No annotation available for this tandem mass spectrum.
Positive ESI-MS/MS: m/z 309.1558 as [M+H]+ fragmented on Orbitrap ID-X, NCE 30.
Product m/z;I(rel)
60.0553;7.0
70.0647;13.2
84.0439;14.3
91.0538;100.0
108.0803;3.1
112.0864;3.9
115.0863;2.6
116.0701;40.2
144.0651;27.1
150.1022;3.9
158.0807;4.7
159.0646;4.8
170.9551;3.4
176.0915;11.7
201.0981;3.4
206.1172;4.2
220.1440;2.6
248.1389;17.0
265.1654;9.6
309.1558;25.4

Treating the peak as [M+H]+ leaves a neutral of 309.1558 - 1.0073 = 308.1485 Da.
We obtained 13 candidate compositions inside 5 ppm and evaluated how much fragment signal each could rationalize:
C14H20N4O4 +0.2 ppm, 99%
C12H22F2N4OS +0.9 ppm, 68%
C11H21FN4O5 -3.5 ppm, 51%
m/z 248.1389 fits C14H20N4O4 (as C13H18N3O2+) and rules out C12H22F2N4OS.
The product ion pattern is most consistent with C14H20N4O4 (mass error +0.2 ppm, RDBE 7).
Product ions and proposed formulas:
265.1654 C13H21N4O2+, loss of carbon dioxide (CO2)
248.1389 C13H18N3O2+, loss of CH3NO2
176.0915 C7H14NO4+, loss of C7H7N3
144.0651 C6H10NO3+, loss of C8H11N3O
116.0701 C5H10NO2+, loss of C9H11N3O2
91.0538 C7H7+, loss of C7H14N4O4; benzyl/tropylium
84.0439 C4H6NO+, loss of C10H15N3O3
70.0647 C4H8N+, loss of C10H13N3O4
60.0553 CH6N3+, loss of C13H15NO4
Give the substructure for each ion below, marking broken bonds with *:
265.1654 *C(CCCN=C(N)N)NC(=O)OCc1ccccc1
176.0915 *CCCC(NC(=O)OC*)C(=O)O
144.0651 *CCCC(NC(*)=O)C(=O)O
116.0701 *CCCC(N*)C(=O)O
What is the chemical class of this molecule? Benzene and substituted derivatives / Benzyloxycarbonyls
Final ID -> NC(N)=NCCCC(NC(=O)OCc1ccccc1)C(=O)O | C14H20N4O4
